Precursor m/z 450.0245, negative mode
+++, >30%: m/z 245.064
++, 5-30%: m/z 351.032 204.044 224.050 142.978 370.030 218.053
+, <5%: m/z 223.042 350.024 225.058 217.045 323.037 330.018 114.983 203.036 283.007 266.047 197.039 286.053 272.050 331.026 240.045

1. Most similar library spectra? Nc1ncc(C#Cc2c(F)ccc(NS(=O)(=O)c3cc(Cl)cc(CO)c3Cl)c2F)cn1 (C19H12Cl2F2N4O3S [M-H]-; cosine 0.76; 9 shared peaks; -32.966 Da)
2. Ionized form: [M-H]-
3. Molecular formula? C18H12ClF2N5O3S
4. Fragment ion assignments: 245.064 C12H7F2N4-; 225.058 C12H6FN4-; 223.042 C12H4FN4-; 203.036 C12H3N4-
5. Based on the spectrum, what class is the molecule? Organoheterocyclic compounds > Pyridines and derivatives > Pyridinesulfonamides
6. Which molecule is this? GCN2iB
7. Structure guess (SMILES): COc1ncc(Cl)cc1S(=O)(=O)Nc1ccc(F)c(C#Cc2cnc(N)nc2)c1F
8. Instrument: Orbitrap ID-X
9. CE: NCE 60
